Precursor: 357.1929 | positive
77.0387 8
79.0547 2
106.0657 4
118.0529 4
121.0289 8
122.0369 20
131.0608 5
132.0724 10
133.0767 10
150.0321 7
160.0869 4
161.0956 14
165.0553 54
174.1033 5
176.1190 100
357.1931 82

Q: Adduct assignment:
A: [M+H]+
Q: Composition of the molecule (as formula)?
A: C19H24N4O3
Q: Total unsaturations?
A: 10
Q: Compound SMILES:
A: COc1cccc(C(=O)N2CCCC2c2ccc(N(C)C)nn2)c1OC
Q: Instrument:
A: Bruker timsTOF Pro 2
Q: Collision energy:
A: 20/40/60 eV combined
Q: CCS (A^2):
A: 185.0
